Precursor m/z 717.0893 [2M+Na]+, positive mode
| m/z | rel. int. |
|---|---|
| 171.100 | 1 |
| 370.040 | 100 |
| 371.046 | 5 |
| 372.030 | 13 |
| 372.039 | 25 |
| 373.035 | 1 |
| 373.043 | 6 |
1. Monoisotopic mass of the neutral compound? 347.0495
2. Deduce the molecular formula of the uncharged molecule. C16H14ClN3O2S
3. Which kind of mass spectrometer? Bruker timsTOF Pro 2
4. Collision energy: 20 eV
5. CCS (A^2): 271.0
